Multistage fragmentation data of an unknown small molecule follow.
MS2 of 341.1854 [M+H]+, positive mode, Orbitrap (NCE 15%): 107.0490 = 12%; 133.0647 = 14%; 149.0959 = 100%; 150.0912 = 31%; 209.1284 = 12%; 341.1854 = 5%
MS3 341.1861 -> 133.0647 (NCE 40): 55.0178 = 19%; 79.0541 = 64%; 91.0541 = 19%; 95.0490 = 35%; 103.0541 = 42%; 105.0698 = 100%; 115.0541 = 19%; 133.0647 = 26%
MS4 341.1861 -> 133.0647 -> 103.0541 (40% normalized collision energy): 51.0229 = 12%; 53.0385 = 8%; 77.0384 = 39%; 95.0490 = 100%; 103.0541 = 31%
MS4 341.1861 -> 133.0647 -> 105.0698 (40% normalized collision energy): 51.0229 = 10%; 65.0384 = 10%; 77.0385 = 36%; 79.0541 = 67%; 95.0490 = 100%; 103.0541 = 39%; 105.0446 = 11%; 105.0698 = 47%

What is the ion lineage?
C20H25N2O3+ -(C11H16N2O2)-> C9H9O+ -(CH2O)-> C8H7+
C20H25N2O3+ -(C11H16N2O2)-> C9H9O+ -(CO)-> C8H9+
Q: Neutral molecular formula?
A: C20H24N2O3
Q: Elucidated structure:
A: CC(C)Oc1ccccc1CNC(=O)NC1c2ccccc2CC1O
